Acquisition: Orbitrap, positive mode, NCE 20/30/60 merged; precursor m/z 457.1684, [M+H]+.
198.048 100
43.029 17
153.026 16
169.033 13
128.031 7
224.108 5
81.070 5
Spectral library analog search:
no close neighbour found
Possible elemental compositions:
C23H22F2N4O4 (+0.5 ppm), C12H31Cl2FN8O3S (+2.3 ppm), C14H28ClF3N4O7 (+2.8 ppm), C12H24F4N6O8 (+4.3 ppm); 135 CHNOPSFCl formulas within 5 ppm
MolecularFormula:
C23H22F2N4O4
Class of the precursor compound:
Anilides
Molecular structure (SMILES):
O=C(O)CC1CCC(c2ccc(NC(=O)c3nnc(Nc4ccc(F)c(F)c4)o3)cc2)CC1
